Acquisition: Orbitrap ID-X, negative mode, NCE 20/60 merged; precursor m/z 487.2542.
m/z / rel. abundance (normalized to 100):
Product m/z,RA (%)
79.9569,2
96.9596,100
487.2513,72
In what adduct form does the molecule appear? [M-H]-
Which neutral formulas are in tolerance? C19H45N4O4PS2 (-1.0 ppm), C21H32N10O4 (+1.4 ppm), C25H41FO6S (+1.4 ppm), C25H36N4O6 (-4.1 ppm), C31H37ClN2O (+4.2 ppm); 84 CHNOPSFCl formulas within 5 ppm
Formula: C25H41FO6S
Give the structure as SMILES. CC(CCC(=O)CF)C1CCC2C3C(O)CC4CC(OS(=O)(=O)O)CCC4(C)C3CCC12C
